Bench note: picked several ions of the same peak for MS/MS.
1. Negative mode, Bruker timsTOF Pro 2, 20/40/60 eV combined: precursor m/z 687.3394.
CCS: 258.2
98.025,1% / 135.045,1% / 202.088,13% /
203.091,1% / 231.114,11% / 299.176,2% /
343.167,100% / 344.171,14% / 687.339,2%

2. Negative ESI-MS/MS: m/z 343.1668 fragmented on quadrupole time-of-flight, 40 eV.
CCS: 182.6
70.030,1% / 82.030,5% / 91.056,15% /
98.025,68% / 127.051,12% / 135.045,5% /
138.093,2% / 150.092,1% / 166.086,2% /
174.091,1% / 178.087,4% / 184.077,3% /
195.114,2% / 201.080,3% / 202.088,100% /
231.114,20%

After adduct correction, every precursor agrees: 344.1733 from 687.3394 as [2M-H]-; 344.1741 from 343.1668 as [M-H]-.
Question: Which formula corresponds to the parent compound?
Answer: C19H24N2O4
Question: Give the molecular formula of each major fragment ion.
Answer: from the [2M-H]- precursor, 343.167 C19H23N2O4-, 231.114 C13H15N2O2-, 202.088 C12H12NO2-
Question: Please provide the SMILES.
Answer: O=C(O)c1ccc(CCNC(=O)C2CC(=O)N(C3CCCC3)C2)cc1
